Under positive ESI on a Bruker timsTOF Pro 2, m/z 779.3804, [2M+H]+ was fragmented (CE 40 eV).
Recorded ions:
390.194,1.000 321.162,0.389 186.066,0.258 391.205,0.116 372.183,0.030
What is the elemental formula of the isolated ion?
C44H47N10O4+
The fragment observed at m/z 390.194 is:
C22H24N5O2+
Neutral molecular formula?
C22H23N5O2
Calculate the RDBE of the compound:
14
Which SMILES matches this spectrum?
Cc1ccc(N2CCCC(NC(=O)c3ccccc3Cn3cncn3)C2=O)cc1
